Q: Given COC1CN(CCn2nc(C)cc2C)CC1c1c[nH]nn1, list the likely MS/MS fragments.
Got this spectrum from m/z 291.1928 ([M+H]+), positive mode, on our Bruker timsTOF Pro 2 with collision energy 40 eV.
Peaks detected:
195.125 100
163.099 26
94.066 21
109.077 20
92.050 19
80.050 18
123.093 18
118.066 17
106.066 13
82.066 11
135.093 11
93.058 11
